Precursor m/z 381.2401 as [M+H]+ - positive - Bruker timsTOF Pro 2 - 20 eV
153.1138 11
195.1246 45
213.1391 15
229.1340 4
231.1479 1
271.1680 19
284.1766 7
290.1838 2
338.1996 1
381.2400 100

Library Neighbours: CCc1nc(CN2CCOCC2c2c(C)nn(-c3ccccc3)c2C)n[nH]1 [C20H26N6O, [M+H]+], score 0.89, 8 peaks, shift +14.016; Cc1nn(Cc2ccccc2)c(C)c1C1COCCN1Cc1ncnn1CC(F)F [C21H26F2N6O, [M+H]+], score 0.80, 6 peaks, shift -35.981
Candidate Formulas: C21H28N6O (+1.0 ppm), C19H38FO2PS (+3.7 ppm), C23H37ClS (+6.2 ppm), C21H33FN2OS (+8.0 ppm), C18H38ClN2O2P (-8.2 ppm); 39 CHNOPSFCl formulas within 10 ppm
Formula: C21H28N6O
Name: 3-(1-benzyl-3,5-dimethyl-1H-pyrazol-4-yl)-4-[(5-ethyl-1H-1,2,4-triazol-3-yl)methyl]morpholine
Smiles: C(c1ccccc1)n1nc(C)c(C2COCCN2Cc2n[nH]c(CC)n2)c1C
